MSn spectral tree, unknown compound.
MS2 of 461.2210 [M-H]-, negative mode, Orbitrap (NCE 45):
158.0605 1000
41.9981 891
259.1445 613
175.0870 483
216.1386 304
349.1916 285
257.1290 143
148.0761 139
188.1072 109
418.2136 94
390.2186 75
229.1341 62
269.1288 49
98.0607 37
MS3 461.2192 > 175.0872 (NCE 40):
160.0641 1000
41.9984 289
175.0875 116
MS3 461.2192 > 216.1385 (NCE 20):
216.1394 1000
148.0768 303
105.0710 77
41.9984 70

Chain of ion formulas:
C26H29N4O4- -(C16H18N2O3)-> C10H11N2O-
C26H29N4O4- -(C12H11N3O3)-> C14H18NO-
{"formula": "C26H30N4O4", "smiles": "Cc1cc(C)cc(C(=O)N2CCCC(C(=O)NCc3cccc(C4(C)NC(=O)NC4=O)c3)C2)c1"}
